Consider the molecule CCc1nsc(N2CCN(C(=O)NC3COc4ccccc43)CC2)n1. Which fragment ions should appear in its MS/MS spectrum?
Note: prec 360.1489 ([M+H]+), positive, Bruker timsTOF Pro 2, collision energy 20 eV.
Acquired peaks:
dominant (above 30% of base peak): m/z 119.050 199.102 225.081 242.108 360.149
minor (below 5%): m/z 91.055
Ion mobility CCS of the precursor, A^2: 179.1
